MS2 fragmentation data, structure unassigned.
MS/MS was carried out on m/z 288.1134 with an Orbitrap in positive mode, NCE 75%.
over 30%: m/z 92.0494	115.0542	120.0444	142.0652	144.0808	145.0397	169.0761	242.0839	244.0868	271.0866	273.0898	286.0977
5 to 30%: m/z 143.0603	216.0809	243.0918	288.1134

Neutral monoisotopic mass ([M+H]+): 288.1134 - 1.0073 = 287.1061 Da
Note: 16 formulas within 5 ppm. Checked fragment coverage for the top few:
C10H15ClFN7 -0.1 ppm, 61%
C18H13N3O +0.9 ppm, 100%
C8H11F2N9O +2.3 ppm, 100%
C15H14FN3O2 -3.1 ppm, 64%
C10H17N5O3S +3.2 ppm, 49%
Tied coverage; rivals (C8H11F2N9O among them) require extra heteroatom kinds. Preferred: C18H13N3O, +0.9 ppm, RDBE 14.
How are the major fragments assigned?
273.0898 C17H11N3O+, loss of CH3
271.0866 C18H11N2O+, loss of ammonia (H3N)
244.0868 C16H10N3+, loss of C2H4O
145.0397 C8H5N2O+, loss of C10H9N
144.0808 C10H10N+, loss of C8H4N2O
143.0603 C9H7N2+, loss of C9H7NO
142.0652 C10H8N+, loss of C8H6N2O
115.0542 C9H7+, loss of C9H7N3O
Source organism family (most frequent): Rutaceae
Identified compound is Rutaecarpine; C18H13N3O; O=c1c2ccccc2nc2n1CCc1c-2[nH]c2ccccc12
